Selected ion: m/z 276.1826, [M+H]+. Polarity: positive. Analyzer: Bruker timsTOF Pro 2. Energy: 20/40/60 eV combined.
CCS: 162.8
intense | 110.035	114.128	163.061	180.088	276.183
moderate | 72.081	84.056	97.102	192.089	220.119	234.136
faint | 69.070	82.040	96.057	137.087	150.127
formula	C14H21N5O
smiles	c1cc(NC(=O)NC(C(C)C)C2CC2)nn1CCC#N
